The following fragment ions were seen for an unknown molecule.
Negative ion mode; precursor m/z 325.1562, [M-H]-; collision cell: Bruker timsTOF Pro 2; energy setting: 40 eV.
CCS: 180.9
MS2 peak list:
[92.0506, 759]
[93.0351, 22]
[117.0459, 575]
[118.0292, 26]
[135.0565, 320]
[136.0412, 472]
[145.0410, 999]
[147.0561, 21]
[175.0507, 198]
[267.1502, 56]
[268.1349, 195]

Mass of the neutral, [M-H]- basis: 325.1562 + 1.0073 = 326.1635 Da
Considering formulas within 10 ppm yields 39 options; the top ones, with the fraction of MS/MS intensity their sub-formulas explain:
C12H22N8OS -0.8 ppm, 100%
C19H22N2O3 +1.3 ppm, 100%
C16H23FN2O4 -2.2 ppm, 100%
C14H23ClN6O +4.0 ppm, 100%
C13H23N6O2P +4.5 ppm, 100%
Parsimony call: C19H22N2O3 (+1.3 ppm, RDBE 10) beats C12H22N8OS, which covers the fragments equally but needs more heteroatom kinds.
Here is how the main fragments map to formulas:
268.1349 C17H18NO2-, loss of C2H3NO
175.0507 C9H7N2O2-, loss of C10H14O
145.0410 C8H5N2O-, loss of C11H16O2
136.0412 C7H6NO2-, loss of C12H15NO
92.0506 C6H6N-, loss of C13H15NO3
Which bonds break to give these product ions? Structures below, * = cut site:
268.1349 *Oc1ccccc1C(=O)NCC(CC)c1ccccc1
136.0412 *NC(=O)c1ccccc1O*
Compound: CCC(CNC(=O)c1ccccc1OCC(N)=O)c1ccccc1; Formula: C19H22N2O3
